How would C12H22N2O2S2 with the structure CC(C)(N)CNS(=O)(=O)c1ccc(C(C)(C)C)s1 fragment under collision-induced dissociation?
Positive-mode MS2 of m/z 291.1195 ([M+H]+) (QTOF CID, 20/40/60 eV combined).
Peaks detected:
[291.1204,20] C12H23N2O2S2+, [274.0937,43] C12H20NO2S2+, [210.1317,5], [203.0201,100] C8H11O2S2+, [181.1050,6], [151.0544,18], [127.0581,45] C7H11S+, [111.0268,7], [106.0777,7], [105.0704,15], [99.0269,4], [97.0111,6], [93.0705,8], [91.0549,20], [79.0550,7], [77.0393,13]
